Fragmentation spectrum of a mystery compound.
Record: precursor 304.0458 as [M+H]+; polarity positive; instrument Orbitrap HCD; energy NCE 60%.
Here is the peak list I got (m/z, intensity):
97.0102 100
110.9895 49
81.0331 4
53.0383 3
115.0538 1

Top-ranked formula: C15H13NO2S2
SMILES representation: O=C(c1ccsc1)N(Cc1ccoc1)Cc1cccs1
